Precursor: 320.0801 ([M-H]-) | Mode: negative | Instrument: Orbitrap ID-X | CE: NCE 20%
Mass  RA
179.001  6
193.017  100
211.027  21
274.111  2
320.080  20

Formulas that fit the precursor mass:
C10H17Cl2N7O (+0.7 ppm), C13H18ClF2N3S (-1.3 ppm), C15H16ClN3O3 (-2.0 ppm), C16H11F4N3 (-4.8 ppm); 34 CHNOPSFCl formulas within 5 ppm
Empirical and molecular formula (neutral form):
C15H16ClN3O3
Which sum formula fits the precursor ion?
C15H15ClN3O3-
Which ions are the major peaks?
193.017 C9H6ClN2O-; 179.001 C8H4ClN2O-
Translate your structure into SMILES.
O=C(Cn1cnc2cc(Cl)ccc2c1=O)NCC1CCCO1
